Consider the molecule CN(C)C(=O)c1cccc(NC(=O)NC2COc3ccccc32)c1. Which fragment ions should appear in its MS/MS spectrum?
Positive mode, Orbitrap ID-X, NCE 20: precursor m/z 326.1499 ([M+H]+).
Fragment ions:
strong (>30%): 208.1080 [C10H14N3O2+] 191.0814 [C10H11N2O2+] 163.0501 [C8H7N2O2+]
medium (5-30%): 119.0490 [C8H7O+]
weak (<5%): 146.0236 [C8H4NO2+]
